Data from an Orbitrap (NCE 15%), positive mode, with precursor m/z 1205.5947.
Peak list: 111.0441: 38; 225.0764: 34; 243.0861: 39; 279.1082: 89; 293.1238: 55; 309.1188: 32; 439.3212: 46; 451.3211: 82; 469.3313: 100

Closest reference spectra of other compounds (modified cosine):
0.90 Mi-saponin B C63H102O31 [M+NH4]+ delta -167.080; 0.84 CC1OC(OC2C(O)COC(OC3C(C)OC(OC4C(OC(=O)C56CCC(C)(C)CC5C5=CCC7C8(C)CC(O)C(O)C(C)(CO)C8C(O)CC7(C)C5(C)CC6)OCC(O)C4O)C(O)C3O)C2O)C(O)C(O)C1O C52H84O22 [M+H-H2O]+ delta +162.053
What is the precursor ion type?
[M+H-H2O]+
What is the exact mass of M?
1222.5982
Suggest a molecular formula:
C58H94O27
Annotated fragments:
309.1188 C12H21O9+, 293.1238 C12H21O8+, 279.1082 C11H19O8+, 243.0861 C11H15O6+, 111.0441 C6H7O2+
Compound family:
Lipids and lipid-like molecules > Prenol lipids > Terpene glycosides
Which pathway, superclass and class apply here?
Terpenoids / Triterpenoids
What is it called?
Mi-saponin A
Structure, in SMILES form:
CC1OC(OC2C(O)COC(OC3C(C)OC(OC4C(OC(=O)C56CCC(C)(C)CC5C5=CCC7C8(C)CC(O)C(OC9OC(CO)C(O)C(O)C9O)C(C)(CO)C8C(O)CC7(C)C5(C)CC6)OCC(O)C4O)C(O)C3O)C2O)C(O)C(O)C1O
The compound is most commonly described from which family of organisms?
Sapotaceae
